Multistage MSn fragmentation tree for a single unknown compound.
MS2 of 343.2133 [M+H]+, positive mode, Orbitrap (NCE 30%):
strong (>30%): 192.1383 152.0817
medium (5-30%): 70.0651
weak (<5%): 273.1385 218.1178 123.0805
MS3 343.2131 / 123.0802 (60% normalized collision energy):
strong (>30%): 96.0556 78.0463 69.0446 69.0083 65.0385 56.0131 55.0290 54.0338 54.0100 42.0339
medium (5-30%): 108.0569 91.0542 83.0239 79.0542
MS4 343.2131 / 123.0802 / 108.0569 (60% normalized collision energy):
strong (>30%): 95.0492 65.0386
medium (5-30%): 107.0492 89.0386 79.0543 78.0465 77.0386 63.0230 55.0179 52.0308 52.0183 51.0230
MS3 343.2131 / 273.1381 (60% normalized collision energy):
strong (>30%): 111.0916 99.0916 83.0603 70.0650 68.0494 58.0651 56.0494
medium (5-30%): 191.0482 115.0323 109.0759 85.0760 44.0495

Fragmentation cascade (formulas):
C19H27N4O2+, minus C11H16N4O gives C8H11O+, minus CH3 gives C7H8O+
1. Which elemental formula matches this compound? C19H26N4O2
2. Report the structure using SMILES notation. CCc1cc(NC(=O)N2CCCC2Cc2cccc(OC)c2)n(C)n1
